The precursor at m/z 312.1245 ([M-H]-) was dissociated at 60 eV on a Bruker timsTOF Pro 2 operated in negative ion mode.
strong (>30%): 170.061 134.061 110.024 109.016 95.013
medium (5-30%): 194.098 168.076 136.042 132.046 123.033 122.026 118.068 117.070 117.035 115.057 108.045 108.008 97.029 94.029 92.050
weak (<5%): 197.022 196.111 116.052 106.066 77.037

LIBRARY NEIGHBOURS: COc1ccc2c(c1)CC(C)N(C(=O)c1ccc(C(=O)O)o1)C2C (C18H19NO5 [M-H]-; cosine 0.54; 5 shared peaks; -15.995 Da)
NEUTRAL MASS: 313.1314
CANDIDATE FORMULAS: C18H19NO4 (+1.2 ppm), C13H22F3NO2S (-1.8 ppm), C18H20ClN3 (-8.9 ppm); 37 CHNOPSFCl formulas within 10 ppm
FORMULA: C18H19NO4
PRECURSOR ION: C18H18NO4-
SMILES: OC(=O)c1ccc(C(=O)N2CCCC2CCc2ccccc2)o1
